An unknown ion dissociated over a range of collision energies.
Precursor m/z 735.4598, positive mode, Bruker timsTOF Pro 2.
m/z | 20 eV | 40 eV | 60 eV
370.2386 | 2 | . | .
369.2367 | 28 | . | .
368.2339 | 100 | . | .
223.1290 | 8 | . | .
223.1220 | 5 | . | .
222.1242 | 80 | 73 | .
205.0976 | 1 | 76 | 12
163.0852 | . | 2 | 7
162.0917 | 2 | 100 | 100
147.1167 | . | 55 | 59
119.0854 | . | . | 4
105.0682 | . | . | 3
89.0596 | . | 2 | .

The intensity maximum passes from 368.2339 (C22H30N3O2+) at low energy to 162.0917 (C10H12NO+) at high energy.
adduct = [2M+H]+
formula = C22H29N3O2
smiles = CC(=O)Nc1cccc(C(C)NC(=O)NC(C)c2ccc(C(C)C)cc2)c1
name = N-(3-{1-[({1-[4-(propan-2-yl)phenyl]ethyl}carbamoyl)amino]ethyl}phenyl)acetamide
